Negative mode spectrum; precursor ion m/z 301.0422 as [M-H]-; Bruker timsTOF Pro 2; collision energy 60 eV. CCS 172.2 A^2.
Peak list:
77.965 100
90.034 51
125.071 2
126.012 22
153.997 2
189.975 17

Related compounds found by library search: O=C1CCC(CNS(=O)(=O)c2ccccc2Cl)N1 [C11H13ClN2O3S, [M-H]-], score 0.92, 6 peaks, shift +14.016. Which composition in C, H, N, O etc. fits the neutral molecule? C12H15ClN2O3S. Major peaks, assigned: 189.975 C6H5ClNO2S-, 77.965 NO2S-. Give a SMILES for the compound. N(C1CCC(=O)NC1C)S(=O)(=O)c1ccccc1Cl. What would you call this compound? 2-chloro-N-(2-methyl-6-oxopiperidin-3-yl)benzene-1-sulfonamide.
